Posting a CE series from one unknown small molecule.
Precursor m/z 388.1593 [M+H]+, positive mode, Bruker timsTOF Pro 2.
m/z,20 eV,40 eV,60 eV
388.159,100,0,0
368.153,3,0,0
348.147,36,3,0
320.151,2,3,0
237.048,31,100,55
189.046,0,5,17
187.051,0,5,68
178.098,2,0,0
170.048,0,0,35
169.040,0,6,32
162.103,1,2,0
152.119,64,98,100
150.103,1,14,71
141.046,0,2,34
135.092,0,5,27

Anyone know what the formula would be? C19H19F2N5O2. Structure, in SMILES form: O=C(c1c[nH]nc1-c1cccc(OC(F)F)c1)N1CCC(c2ccn[nH]2)CC1.
